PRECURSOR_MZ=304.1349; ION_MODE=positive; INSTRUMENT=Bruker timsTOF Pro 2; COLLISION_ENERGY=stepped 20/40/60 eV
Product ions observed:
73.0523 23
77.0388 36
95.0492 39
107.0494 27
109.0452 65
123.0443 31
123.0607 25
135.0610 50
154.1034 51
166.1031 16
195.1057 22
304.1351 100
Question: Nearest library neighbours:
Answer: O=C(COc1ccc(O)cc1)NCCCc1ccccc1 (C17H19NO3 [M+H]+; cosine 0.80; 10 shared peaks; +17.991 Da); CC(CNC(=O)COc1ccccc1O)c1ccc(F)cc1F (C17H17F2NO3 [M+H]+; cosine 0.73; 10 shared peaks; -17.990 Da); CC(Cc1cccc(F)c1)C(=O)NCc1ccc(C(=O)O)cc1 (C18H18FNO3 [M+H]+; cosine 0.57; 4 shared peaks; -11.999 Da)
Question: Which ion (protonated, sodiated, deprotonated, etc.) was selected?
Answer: [M+H]+
Question: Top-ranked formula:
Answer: C17H18FNO3
Question: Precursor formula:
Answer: C17H19FNO3+
Question: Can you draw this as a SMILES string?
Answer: O=C(COc1ccccc1O)NCCCc1cccc(F)c1
